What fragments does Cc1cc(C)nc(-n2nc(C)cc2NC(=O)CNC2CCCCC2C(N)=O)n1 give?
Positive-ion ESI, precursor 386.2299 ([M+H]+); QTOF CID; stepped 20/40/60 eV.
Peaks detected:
strong (>30%): 204.125 [C10H14N5+] 386.230 [C19H28N7O2+]
medium (5-30%): 81.070 [C6H9+] 110.097 [C7H12N+] 123.080 [C8H11O+] 138.092 [C8H12NO+] 155.119 [C8H15N2O+] 369.203 [C19H25N6O2+]
weak (<5%): 125.072 [C6H9N2O+] 230.104 [C11H12N5O+] 261.146 [C12H17N6O+] 287.125
Collision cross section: 192.3
